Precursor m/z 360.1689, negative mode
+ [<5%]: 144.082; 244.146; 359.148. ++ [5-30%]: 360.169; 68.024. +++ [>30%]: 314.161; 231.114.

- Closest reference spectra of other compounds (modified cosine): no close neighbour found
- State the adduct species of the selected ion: [M+HCOO]-
- Neutral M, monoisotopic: 315.1695
- Based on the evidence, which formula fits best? C16H21N5O2
- Identify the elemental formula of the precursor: C17H22N5O4-
- Title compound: 1-(5-ethylpyridine-3-carbonyl)-3-[(1H-1,2,3-triazol-1-yl)methyl]piperidin-3-ol
- Write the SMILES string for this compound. c1ncc(C(=O)N2CCCC(O)(Cn3ccnn3)C2)cc1CC
- Instrument: Bruker timsTOF Pro 2
- Which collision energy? 20 eV
- Collision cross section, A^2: 181.3
